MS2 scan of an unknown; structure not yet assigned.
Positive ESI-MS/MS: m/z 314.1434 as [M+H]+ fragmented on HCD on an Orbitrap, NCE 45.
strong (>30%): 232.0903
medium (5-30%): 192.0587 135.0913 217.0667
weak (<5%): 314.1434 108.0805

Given [M+H]+, one obtains M = 314.1434 - 1.0073 = 313.1361 Da.
Formula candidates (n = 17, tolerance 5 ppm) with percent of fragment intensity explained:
C16H19N5S 0.0 ppm, 100%
C10H18F3N5O3 -0.2 ppm, 79%
C15H21ClFN3O +1.3 ppm, 100%
C14H21FN3O2P +1.9 ppm, 100%
C13H20FN5OS -3.6 ppm, 100%
Tied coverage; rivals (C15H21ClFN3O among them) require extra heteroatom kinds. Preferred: C16H19N5S, 0.0 ppm, RDBE 10.
Given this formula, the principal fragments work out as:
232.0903 C12H14N3S+, loss of C4H6N2
217.0667 C11H11N3S+, loss of C5H9N2
192.0587 C9H10N3S+, loss of C7H10N2
135.0913 C8H11N2+, loss of C8H9N3S
Give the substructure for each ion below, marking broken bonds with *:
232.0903 *CC1CN(c2ncnc3sc(CC)cc23)C1
217.0667 *C1CN(c2ncnc3sc(CC)cc23)C1
135.0913 *CC(C*)Cn1cc(C)cn1
Compound: CCc1cc2c(N3CC(Cn4cc(C)cn4)C3)ncnc2s1; Formula: C16H19N5S
